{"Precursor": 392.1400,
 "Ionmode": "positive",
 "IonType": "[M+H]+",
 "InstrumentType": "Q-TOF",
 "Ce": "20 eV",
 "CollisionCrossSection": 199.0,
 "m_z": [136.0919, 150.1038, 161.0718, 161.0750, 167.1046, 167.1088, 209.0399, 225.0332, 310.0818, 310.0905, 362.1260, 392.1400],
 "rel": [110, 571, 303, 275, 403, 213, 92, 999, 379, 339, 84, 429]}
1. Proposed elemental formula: C17H21N5O4S
2. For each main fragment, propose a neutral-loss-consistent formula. 362.1260 C16H20N5O3S+, 161.0718 C9H9N2O+
3. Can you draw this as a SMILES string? Cn1cc(C2OCCC2NS(=O)(=O)c2ccc3c(c2)n(C)c(=O)n3C)cn1
